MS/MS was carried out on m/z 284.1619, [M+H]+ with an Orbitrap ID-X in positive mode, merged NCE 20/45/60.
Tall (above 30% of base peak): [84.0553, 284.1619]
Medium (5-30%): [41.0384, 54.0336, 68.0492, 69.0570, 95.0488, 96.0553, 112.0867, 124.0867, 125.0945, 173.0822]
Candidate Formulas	C14H17N7 (+0.3 ppm), C11H26NO5P (-0.8 ppm), C10H22FN3O5 (+1.0 ppm), C13H27ClFNS (+3.3 ppm); 9 CHNOPSFCl formulas within 5 ppm
Formula	C14H17N7
Smiles	CCn1nnc(C)c1CNc1cnn(-c2ccccc2)n1
